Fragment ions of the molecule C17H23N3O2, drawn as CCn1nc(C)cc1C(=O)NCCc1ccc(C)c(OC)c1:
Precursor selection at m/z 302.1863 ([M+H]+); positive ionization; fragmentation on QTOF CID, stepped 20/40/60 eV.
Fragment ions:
S, above 30% of base peak: [109.0400 [C5H5N2O+], 149.0967 [C10H13O+], 302.1872 [C17H24N3O2+]]
M, 5-30%: [91.0547 [C7H7+], 117.0706 [C9H9+], 119.0862 [C9H11+], 137.0717 [C7H9N2O+], 274.1562 [C15H20N3O2+]]
